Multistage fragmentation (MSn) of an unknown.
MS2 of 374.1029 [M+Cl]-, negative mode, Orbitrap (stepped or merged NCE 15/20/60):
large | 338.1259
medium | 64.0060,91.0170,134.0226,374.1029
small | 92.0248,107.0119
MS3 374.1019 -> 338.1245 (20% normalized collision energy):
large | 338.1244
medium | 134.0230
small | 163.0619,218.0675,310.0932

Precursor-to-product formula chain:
C17H17ClN5O3- -(ClH)-> C17H16N5O3-
{"formula": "C17H17N5O3", "smiles": "CCOc1nccn2c(CNC(=O)c3ccc(C(C)=O)cc3)nnc12"}
